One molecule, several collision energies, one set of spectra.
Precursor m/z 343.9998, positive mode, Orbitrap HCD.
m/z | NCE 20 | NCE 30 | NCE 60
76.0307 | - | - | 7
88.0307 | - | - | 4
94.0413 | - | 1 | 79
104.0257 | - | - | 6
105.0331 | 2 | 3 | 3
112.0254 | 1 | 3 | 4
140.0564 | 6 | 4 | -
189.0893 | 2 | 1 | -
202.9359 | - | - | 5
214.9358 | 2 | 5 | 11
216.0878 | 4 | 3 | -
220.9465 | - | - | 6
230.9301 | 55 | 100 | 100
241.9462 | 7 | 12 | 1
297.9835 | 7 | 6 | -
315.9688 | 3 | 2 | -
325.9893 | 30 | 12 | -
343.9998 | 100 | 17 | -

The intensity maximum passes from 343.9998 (C10H11IN5O+) at low energy to 230.9301 (C7H4IO+) at high energy.
Adduct: [M+H]+
Fragments: 325.9893 C10H9IN5+, 230.9301 C7H4IO+, 214.9358 C7H4I+
Formula: C10H10IN5O
Smiles: CCn1nnc(NC(=O)c2ccccc2I)n1
